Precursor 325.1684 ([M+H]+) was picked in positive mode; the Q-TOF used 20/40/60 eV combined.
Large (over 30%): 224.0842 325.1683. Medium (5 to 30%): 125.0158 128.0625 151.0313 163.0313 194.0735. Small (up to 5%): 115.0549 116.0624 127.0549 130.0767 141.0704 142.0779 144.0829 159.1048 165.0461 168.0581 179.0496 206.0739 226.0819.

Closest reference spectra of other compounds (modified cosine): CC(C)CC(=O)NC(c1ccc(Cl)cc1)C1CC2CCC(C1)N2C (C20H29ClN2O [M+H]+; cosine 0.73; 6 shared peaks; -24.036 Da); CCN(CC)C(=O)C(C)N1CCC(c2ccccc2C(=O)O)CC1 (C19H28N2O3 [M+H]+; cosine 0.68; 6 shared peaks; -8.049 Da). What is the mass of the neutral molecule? 324.1605. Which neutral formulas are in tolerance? C17H25ClN2O2 (+2.1 ppm), C15H24N4O2S (-2.7 ppm), C10H19F3N8O (-7.0 ppm), C18H28OS2 (+9.1 ppm); 33 CHNOPSFCl formulas within 10 ppm. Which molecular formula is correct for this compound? C17H25ClN2O2. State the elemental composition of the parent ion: C17H26ClN2O2+. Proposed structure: CC(C)NC(=O)CCN1CC(CO)C(c2ccc(Cl)cc2)C1.
